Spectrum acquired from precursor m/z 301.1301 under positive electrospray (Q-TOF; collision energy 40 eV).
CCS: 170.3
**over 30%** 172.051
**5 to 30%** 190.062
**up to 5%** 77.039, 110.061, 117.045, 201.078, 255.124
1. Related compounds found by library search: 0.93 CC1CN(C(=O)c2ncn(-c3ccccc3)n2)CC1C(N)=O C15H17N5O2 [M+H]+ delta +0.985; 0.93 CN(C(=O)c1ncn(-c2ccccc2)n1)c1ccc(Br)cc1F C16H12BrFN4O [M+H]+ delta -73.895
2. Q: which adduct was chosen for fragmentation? [M+H]+
3. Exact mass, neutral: 300.1222
4. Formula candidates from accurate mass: C15H16N4O3 (+1.9 ppm), C12H20ClF3N2O (+4.0 ppm), C10H16F4N4O2 (+6.3 ppm), C9H21ClN4O5 (+9.2 ppm); 36 CHNOPSFCl formulas within 10 ppm
5. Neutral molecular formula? C15H16N4O3
6. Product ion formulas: 190.062 C9H8N3O2+; 172.051 C9H6N3O+
7. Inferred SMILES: O=C(O)C1CCN(C(=O)c2ncn(-c3ccccc3)n2)CC1
8. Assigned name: 1-(1-phenyl-1H-1,2,4-triazole-3-carbonyl)piperidine-4-carboxylic acid
